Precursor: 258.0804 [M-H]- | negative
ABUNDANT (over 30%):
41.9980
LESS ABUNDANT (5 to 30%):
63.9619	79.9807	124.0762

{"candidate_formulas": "C11H17NO4S (-0.6 ppm), C6H18ClN5O2S (+2.7 ppm), C10H15FN3O2P (-3.5 ppm), C12H18FNS2 (+4.7 ppm); 10 CHNOPSFCl formulas within 5 ppm", "formula": "C11H17NO4S", "precursor_ion": "C11H16NO4S-", "groups": "amide; sulfonamide", "smiles": "O=C(NS(=O)(=O)C1CCOC1)C1CC1C1CC1", "instrument": "Orbitrap ID-X", "collision_energy": "NCE 60"}
